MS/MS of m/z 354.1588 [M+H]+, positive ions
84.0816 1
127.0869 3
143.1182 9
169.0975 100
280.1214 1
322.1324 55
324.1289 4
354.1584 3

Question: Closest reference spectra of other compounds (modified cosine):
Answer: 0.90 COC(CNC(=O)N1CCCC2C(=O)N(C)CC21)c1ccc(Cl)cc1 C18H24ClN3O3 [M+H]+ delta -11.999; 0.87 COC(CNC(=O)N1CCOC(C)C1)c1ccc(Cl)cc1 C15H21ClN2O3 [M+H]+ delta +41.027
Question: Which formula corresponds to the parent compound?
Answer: C17H24ClN3O3
Question: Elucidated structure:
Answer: COC(CNC(=O)N1CCCC(NC(C)=O)C1)c1ccc(Cl)cc1
Question: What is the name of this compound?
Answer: N-[2-(4-chlorophenyl)-2-methoxyethyl]-3-acetamidopiperidine-1-carboxamide
Question: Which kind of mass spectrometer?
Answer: Bruker timsTOF Pro 2
Question: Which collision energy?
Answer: 20 eV
Question: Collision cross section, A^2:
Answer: 178.8
